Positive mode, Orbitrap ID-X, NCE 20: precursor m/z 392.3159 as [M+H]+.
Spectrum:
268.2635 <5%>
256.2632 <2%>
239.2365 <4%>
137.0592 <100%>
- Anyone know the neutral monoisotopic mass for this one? 391.3086
- Formula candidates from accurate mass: C24H41NO3 (-0.1 ppm), C17H41N7OS (-1.8 ppm), C19H42ClN5O (+2.1 ppm); 7 CHNOPSFCl formulas within 5 ppm
- Predicted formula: C24H41NO3
- Give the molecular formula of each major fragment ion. 268.2635 C17H34NO+, 239.2365 C16H31O+, 137.0592 C8H9O2+
- What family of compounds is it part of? Phenols
- Which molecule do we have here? Palvanil
- Structure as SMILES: CCCCCCCCCCCCCCCC(=O)NCc1ccc(O)c(OC)c1
